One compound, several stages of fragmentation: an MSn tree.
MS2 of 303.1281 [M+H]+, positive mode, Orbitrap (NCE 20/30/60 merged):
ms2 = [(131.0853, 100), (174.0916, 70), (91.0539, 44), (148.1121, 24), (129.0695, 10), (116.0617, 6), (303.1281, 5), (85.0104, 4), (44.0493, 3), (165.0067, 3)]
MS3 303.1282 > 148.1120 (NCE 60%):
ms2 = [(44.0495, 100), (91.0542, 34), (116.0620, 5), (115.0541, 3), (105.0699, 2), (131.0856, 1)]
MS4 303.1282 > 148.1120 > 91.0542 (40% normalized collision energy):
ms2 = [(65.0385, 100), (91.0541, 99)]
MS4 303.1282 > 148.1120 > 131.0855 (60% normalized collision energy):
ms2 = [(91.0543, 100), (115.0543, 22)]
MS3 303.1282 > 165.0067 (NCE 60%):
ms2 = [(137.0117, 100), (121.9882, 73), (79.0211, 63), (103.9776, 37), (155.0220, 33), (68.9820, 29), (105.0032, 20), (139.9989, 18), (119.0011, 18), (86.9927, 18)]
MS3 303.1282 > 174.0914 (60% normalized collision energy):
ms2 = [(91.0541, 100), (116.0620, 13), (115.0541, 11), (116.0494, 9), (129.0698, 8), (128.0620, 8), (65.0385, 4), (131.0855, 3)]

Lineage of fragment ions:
C15H19N4OS+ -(C5H5N3OS)-> C10H14N+ -(C3H7N)-> C7H7+
C15H19N4OS+ -(C5H5N3OS)-> C10H14N+ -(H3N)-> C10H11+
C15H19N4OS+ -(C4H7N3S)-> C11H12NO+
Formula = C15H18N4OS
Smiles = C1c2ccccc2CN(C(=O)NC(C)c2csnn2)C1C
